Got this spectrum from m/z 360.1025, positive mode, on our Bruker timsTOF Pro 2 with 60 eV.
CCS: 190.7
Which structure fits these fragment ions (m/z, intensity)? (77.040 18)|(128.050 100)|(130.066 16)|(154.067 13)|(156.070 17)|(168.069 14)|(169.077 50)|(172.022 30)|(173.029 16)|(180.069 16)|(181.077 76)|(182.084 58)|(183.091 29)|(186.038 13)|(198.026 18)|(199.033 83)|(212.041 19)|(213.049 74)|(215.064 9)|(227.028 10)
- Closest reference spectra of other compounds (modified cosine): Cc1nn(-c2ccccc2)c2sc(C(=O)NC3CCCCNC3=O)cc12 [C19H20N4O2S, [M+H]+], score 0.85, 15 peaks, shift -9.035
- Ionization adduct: [M+H]+
- neutral_monoisotopic_mass: 359.0940
- Formula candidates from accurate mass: C17H17N3O4S (+3.5 ppm), C17H17F4NOS (-4.1 ppm), C11H20Cl2FN5O3 (+7.0 ppm); 102 CHNOPSFCl formulas within 10 ppm
- Formula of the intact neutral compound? C17H17N3O4S
- Output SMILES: COC(=O)C(O)CNC(=O)c1cc2c(C)nn(-c3ccccc3)c2s1
